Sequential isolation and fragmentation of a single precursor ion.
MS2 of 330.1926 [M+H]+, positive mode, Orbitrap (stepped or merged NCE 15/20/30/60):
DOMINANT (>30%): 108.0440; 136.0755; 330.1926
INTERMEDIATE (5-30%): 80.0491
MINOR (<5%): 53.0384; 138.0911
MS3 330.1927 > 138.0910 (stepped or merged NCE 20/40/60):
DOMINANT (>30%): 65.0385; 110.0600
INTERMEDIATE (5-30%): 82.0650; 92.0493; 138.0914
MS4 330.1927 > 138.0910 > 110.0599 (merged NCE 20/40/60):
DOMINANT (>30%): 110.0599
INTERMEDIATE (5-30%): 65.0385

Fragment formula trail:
C17H24N5O2+ -(C9H12N4O)-> C8H12NO+ -(C2H4)-> C6H8NO+
Formula: C17H23N5O2
Smiles: CCOc1ccc(CN2CCC(NC(=O)c3ccnn3C)C2)cn1
